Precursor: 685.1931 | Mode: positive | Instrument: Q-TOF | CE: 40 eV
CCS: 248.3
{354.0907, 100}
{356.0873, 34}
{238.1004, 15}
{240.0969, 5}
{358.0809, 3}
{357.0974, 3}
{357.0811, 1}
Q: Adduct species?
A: [2M+Na]+
Q: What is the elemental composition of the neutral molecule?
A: C15H22ClNO3S
Q: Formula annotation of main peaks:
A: 238.1004 C13H17ClNO+
Q: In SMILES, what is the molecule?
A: CCN(C(=O)c1ccc(Cl)cc1C)C(C)CS(=O)(=O)CC
Q: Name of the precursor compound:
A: 4-chloro-N-[1-(ethanesulfonyl)propan-2-yl]-N-ethyl-2-methylbenzamide
